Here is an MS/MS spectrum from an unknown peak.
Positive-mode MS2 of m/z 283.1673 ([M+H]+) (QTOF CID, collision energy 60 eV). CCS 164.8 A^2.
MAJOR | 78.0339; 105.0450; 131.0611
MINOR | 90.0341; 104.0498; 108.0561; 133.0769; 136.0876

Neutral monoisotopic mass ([M+H]+): 283.1673 - 1.0073 = 282.1600 Da
18 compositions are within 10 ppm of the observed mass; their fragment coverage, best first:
C12H19FN6O -1.5 ppm, 100%
C15H18N6 +2.6 ppm, 100%
C12H22N6S -9.4 ppm, 100%
C12H27O5P +1.5 ppm, 84%
Tied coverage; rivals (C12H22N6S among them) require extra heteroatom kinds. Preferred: C15H18N6, +2.6 ppm, RDBE 10.
Reading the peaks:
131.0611 C8H7N2+, loss of C7H12N4
105.0450 C6H5N2+, loss of C9H14N4
Which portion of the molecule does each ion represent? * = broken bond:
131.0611 *Cc1cn2ccccc2n1
This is 1-({imidazo[1,2-a]pyridin-2-yl}methyl)-2-(1H-1,2,4-triazol-3-yl)piperidine (C15H18N6): c1ccn2cc(CN3CCCCC3c3nc[nH]n3)nc2c1
The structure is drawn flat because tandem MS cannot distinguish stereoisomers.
